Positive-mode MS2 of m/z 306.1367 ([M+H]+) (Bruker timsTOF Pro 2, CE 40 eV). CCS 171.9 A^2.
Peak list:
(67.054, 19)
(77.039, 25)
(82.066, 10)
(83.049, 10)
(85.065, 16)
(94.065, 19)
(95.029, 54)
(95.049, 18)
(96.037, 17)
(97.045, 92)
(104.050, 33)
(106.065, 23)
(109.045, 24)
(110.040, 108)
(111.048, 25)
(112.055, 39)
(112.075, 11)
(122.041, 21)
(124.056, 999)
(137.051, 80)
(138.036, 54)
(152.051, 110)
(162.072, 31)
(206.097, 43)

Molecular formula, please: C14H16FN5O2
Deduced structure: O=C(Cn1nnnc1C1CCOCC1)Nc1cccc(F)c1
